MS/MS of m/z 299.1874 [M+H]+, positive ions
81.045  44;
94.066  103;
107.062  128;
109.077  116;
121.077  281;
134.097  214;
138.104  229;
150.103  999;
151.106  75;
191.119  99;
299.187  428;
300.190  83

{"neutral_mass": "298.1794", "formula": "C17H22N4O", "fragments": "150.103 C8H12N3+; 138.104 C7H12N3+; 134.097 C9H12N+; 121.077 C7H9N2+; 107.062 C6H7N2+", "smiles": "Cc1ccc(NC(=O)CN2Cc3c[nH]nc3C(C)C2)cc1C", "name": "N-(3,4-dimethylphenyl)-2-{7-methyl-2H,4H,5H,6H,7H-pyrazolo[4,3-c]pyridin-5-yl}acetamide", "instrument": "Bruker timsTOF Pro 2", "collision_energy": "20/40/60 eV combined", "ccs": "179.5"}
